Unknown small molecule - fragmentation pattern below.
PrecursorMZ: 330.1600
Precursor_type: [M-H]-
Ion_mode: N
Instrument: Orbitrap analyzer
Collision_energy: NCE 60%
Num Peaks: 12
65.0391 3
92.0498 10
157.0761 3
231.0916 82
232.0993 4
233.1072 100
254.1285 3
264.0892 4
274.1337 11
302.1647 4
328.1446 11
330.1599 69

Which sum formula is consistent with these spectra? C21H21N3O
Translate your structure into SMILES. Cc1ccc2nc(C(=O)N3CCCC3)cc(Nc3ccccc3)c2c1
